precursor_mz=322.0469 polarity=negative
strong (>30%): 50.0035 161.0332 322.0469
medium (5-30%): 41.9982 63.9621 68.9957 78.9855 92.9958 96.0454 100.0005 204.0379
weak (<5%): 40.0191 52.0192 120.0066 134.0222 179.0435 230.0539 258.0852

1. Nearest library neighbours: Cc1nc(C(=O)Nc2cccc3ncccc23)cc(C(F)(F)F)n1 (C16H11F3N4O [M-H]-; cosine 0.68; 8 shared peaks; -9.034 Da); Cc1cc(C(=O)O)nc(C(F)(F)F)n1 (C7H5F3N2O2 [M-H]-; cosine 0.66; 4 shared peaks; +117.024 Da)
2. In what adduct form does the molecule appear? [M-H]-
3. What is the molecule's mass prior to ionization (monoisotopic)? 323.0551
4. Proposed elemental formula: C11H12F3N3O3S
5. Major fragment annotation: 161.0332 C6H4F3N2-; 96.0454 C5H6NO-; 68.9957 CF3-; 63.9621 O2S-; 50.0035 C3N-
6. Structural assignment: Cc1nc(C(=O)NC2CCS(=O)(=O)C2)cc(C(F)(F)F)n1
7. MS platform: Orbitrap ID-X, MSn scans merged into one pseudo-MS2
8. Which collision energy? stepped or merged NCE 20/40/45/60
